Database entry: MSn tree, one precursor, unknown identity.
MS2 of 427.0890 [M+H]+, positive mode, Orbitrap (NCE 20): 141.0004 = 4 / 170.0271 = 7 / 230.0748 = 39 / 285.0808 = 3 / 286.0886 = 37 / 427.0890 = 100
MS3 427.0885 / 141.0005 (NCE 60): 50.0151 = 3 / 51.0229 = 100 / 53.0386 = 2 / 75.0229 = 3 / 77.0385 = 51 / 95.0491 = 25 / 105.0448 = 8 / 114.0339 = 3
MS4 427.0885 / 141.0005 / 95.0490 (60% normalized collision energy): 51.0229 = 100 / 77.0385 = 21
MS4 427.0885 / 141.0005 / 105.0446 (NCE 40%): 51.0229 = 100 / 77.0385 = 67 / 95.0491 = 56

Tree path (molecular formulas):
C20H19N4O3S2+, minus C14H14N4OS gives C6H5O2S+
1. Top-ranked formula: C20H18N4O3S2
2. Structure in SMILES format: CCc1nc(-c2cccc(-c3noc(CNS(=O)(=O)c4ccccc4)n3)c2)cs1
3. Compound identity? N-({3-[3-(2-ETHYL-1,3-THIAZOL-4-YL)PHENYL]-1,2,4-OXADIAZOL-5-YL}METHYL)BENZENESULFONAMIDE
